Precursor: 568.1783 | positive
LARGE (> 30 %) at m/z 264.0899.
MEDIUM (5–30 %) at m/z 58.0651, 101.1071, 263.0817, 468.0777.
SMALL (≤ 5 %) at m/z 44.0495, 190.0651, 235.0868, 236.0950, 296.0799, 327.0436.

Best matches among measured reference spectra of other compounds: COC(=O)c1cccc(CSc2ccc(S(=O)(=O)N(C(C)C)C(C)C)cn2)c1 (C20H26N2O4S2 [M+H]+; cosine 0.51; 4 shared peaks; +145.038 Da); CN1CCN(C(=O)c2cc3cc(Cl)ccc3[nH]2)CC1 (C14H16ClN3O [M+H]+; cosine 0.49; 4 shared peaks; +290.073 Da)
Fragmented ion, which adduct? [M+H]+
Neutral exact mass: 567.1707
Formulas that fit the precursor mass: C18H35Cl2N5O11 (0.0 ppm), C28H36Cl2NO5P (+0.4 ppm), C28H30ClN5O4S (+0.6 ppm), C18H30FN9O7S2 (+2.9 ppm), C24H38ClNO8S2 (-3.0 ppm); 293 CHNOPSFCl formulas within 5 ppm
Elemental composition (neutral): C28H30ClN5O4S
Proposed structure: c12cc(S(=O)(=O)N(C)c3cccc(Cl)c3)ccc1NC(=O)C2=Cc1[nH]c(C)c(C(=O)N2CCN(C)CC2)c1C
Which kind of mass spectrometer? Orbitrap ID-X, MSn scans merged into one pseudo-MS2
Collision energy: NCE 20/30/40/60 merged
